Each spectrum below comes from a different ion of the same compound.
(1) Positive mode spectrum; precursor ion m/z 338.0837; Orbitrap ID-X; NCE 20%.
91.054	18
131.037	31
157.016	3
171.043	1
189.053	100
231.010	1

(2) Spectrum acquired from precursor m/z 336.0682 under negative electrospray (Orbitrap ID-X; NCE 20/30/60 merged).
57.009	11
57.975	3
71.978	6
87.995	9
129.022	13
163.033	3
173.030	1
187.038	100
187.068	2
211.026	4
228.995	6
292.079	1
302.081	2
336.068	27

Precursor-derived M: 337.0764 from 338.0837 as [M+H]+, 337.0755 from 336.0682 as [M-H]-.
Formula: C14H16ClN5OS
Fragments: from the [M-H]- precursor, 228.995 C7H6ClN4OS-, 187.038 C6H8ClN4O-, 129.022 C5H6ClN2-, 71.978 CN2S-, 57.009 CHN2O-
Smiles: O=C(NNC(=S)NCc1ccccc1)c1c(Cl)c(C)nn1C
